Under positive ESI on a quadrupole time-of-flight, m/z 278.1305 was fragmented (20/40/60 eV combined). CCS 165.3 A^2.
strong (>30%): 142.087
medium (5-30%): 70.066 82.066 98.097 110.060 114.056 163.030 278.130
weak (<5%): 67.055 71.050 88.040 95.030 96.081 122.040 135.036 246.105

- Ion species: [M+H]+
- Formula: C14H16FN3O2
- Can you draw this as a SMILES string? n1c(-c2ccc(F)cc2)noc1N1CCC(OC)CC1
